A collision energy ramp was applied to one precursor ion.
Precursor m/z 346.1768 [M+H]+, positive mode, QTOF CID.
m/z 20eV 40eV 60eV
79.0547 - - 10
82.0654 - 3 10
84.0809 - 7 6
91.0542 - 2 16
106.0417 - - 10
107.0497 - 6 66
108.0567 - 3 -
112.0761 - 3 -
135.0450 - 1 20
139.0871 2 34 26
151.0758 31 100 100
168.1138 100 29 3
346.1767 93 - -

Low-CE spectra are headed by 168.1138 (C8H14N3O+); high-CE spectra are headed by 151.0758 (C9H11O2+).
- What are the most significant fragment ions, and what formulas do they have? 168.1138 C8H14N3O+; 151.0758 C9H11O2+; 139.0871 C7H11N2O+; 135.0450 C8H7O2+; 107.0497 C7H7O+; 106.0417 C5H4N3+; 91.0542 C7H7+
- Top-ranked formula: C18H23N3O4
- Compound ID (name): 2-(3,4-dimethoxyphenyl)-1-[3-(3-methyl-1,2,4-oxadiazol-5-yl)piperidin-1-yl]ethan-1-one
- Resolved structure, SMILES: COc1ccc(CC(=O)N2CCCC(c3nc(C)no3)C2)cc1OC
